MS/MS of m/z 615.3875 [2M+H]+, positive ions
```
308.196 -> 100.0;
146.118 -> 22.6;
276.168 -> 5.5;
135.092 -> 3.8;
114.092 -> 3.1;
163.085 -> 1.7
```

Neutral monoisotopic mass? 307.1896
Give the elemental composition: C16H25N3O3
Interpreted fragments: 308.196 C16H26N3O3+; 146.118 C7H16NO2+; 135.092 C8H11N2+; 114.092 C6H12NO+
Structure, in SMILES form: COCC1CC(OC)CN1C(=O)Cc1n[nH]c2c1CCCC2
Which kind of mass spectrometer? Bruker timsTOF Pro 2
Energy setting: 20/40/60 eV combined
CCS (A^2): 254.2
